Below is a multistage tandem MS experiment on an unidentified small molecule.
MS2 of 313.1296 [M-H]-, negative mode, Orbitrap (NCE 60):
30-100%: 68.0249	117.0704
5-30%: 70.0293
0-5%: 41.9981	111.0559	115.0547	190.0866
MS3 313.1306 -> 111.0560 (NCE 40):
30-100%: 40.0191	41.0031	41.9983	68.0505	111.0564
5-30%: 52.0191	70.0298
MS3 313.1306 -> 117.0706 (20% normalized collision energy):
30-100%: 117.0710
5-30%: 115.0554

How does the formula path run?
C16H17N4O3- -(C7H8N4O3)-> C9H9-
{"formula": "C16H18N4O3", "smiles": "O=C(O)C1CN(C(=O)CCn2ccnn2)CC1c1ccccc1"}
